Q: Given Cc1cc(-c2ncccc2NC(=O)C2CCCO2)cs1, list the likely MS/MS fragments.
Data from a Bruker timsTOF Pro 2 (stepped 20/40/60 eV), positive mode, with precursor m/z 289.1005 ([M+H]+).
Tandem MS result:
- > 30 %: 191.0643 289.1013
- 5–30 %: 71.0500 201.0487 202.0564 271.0906
- ≤ 5 %: 157.0764 199.0328 217.0437 261.1062
